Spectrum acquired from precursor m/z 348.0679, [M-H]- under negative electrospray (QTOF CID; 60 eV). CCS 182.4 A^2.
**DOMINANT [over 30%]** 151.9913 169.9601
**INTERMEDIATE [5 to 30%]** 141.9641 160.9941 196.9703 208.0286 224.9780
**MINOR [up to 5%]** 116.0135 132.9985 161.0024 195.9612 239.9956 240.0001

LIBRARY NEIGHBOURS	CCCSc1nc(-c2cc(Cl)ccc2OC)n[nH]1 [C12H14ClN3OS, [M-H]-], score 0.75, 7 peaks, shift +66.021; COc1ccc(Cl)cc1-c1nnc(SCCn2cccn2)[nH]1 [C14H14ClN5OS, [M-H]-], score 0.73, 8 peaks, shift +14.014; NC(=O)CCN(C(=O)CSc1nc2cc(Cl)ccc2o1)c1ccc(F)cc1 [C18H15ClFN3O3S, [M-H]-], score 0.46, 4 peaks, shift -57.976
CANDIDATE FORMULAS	C15H16ClN5OS (-3.5 ppm), C14H21FNO2PS2 (+4.7 ppm), C13H12ClF4N5 (+9.9 ppm), C17H16ClNO5 (+10.0 ppm), C15H10F3N5O2 (-10.0 ppm); 103 CHNOPSFCl formulas within 10 ppm
FORMULA	C15H16ClN5OS
SMILES	COc1ccc(Cl)cc1-c1nnc(SCCc2ccnn2C)[nH]1
NAME	3-(5-chloro-2-methoxyphenyl)-5-{[2-(1-methyl-1H-pyrazol-5-yl)ethyl]sulfanyl}-4H-1,2,4-triazole
